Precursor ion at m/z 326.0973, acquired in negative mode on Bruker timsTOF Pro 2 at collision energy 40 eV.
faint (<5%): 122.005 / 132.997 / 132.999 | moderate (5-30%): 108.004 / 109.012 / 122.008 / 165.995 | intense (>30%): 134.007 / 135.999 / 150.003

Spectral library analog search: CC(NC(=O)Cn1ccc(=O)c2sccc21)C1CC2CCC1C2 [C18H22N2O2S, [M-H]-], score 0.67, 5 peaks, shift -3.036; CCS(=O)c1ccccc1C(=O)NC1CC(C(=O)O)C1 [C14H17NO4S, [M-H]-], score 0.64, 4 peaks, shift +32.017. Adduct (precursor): [M-H]-. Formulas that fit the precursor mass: C17H17N3O2S (+1.3 ppm), C12H20F3N3S2 (-1.5 ppm), C9H18F5N3O2S (+1.8 ppm), C12H17F4N3OS (+5.3 ppm); 56 CHNOPSFCl formulas within 10 ppm. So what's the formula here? C17H17N3O2S. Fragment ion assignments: 150.003 C7H4NOS-, 134.007 C7H4NS-, 122.008 C6H4NS-, 109.012 C6H5S-, 108.004 C6H4S-. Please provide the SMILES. CCONC(=O)c1ccc(SCc2cn3ccccc3n2)cc1.
